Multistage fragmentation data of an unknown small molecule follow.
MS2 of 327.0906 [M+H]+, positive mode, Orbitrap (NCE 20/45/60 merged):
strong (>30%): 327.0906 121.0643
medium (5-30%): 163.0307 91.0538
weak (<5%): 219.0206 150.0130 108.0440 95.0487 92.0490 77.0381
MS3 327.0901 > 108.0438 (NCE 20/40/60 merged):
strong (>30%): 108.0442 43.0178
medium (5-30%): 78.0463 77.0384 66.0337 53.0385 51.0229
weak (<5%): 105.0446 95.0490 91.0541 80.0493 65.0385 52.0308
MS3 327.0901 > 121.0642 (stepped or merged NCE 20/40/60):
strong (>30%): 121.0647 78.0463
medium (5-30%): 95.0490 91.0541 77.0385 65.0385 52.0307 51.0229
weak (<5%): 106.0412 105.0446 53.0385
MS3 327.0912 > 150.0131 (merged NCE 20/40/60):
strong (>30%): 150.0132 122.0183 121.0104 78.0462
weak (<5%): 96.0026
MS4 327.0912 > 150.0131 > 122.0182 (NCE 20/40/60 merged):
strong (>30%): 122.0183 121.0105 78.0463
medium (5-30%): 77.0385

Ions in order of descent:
C16H15N4O2S+ -(C8H6N4OS)-> C8H9O+
Q: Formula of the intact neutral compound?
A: C16H14N4O2S
Q: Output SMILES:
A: Cc1occc1-c1nnc2sc(Cc3ccc(OC)cc3)nn12
Q: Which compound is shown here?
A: 6-(4-methoxybenzyl)-3-(2-methylfuran-3-yl)[1,2,4]triazolo[3,4-b][1,3,4]thiadiazole
